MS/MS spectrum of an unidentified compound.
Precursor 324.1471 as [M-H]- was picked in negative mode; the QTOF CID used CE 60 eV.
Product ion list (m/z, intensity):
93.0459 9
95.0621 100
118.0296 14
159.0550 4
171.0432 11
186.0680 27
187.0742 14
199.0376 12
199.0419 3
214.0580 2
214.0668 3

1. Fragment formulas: 186.0680 C10H8N3O-, 95.0621 C5H7N2-, 93.0459 C5H5N2-
2. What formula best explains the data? C17H19N5O2
3. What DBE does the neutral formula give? 11
4. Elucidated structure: COc1cccc(-c2cc(NC(=O)Cc3cc(C)[nH]n3)n(C)n2)c1
